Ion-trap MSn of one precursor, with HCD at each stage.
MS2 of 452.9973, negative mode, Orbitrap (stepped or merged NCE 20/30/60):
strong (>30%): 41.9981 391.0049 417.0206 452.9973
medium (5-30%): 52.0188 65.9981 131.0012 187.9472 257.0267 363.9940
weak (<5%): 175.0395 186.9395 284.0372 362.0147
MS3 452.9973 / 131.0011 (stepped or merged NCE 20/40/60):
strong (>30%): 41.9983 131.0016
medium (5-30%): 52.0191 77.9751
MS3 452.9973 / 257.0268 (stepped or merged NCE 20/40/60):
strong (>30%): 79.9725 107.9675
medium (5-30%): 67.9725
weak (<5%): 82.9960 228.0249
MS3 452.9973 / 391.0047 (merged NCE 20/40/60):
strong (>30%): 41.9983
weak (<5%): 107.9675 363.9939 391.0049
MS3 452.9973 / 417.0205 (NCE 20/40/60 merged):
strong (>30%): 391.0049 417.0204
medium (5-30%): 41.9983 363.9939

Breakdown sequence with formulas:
C18H14ClN2O6S2-, minus C14H10O5S2 gives C4H4ClN2O-
C18H14ClN2O6S2-, minus ClH gives C18H13N2O6S2-
Note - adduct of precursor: [M-H]-. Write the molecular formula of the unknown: C18H15ClN2O6S2. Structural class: Organoheterocyclic compounds / Benzodioxoles. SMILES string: Cc1cc2c(cc1CC(=O)c1sccc1S(=O)(=O)Nc1onc(C)c1Cl)OCO2. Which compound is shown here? Sitaxsentan.
